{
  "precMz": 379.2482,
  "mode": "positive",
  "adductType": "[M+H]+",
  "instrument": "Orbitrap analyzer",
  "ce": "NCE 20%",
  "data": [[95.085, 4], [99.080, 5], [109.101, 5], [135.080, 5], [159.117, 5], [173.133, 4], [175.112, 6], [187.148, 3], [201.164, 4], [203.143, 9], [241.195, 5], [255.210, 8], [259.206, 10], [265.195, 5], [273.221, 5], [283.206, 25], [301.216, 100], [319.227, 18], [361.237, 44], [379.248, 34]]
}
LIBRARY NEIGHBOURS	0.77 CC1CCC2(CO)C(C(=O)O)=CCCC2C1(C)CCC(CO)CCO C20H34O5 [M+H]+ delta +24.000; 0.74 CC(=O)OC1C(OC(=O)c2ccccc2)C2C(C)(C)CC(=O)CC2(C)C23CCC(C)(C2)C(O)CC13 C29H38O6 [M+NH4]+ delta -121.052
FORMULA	C22H34O5
PRECURSOR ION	C22H35O5+
SMILES	C1(=O)C=C(COC(C)=O)C2(C)CCC(C)C(C)(CCC(C)CC(=O)O)C2C1
